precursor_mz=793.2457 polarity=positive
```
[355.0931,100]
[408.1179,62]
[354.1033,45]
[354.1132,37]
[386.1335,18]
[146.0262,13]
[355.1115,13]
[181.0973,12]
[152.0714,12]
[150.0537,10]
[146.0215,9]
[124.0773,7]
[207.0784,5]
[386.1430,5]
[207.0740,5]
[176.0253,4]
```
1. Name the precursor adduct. [2M+Na]+
2. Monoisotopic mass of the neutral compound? 385.1274
3. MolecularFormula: C19H19N3O6
4. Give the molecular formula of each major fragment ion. 355.0931 C18H15N2O6+; 181.0973 C9H13N2O2+; 152.0714 C8H10NO2+
5. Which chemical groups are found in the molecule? ester; amide; methoxy; benzene ring
6. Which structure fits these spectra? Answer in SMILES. O=C(OC)c1ccc(NC(=O)C(=O)Nc2cc(C(=O)NC)ccc2OC)cc1
7. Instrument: Bruker timsTOF Pro 2
8. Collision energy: 60 eV
9. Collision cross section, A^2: 286.1
